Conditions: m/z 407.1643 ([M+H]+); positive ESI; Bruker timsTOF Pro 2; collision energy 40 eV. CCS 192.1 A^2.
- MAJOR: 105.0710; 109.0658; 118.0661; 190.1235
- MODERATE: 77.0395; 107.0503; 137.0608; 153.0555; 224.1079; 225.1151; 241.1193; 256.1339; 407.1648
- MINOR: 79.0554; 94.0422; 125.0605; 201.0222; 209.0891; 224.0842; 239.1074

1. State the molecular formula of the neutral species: C20H26N2O5S
2. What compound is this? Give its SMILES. COc1ccc(OC)c(S(=O)(=O)NCc2ccccc2CN2CCC(O)C2)c1
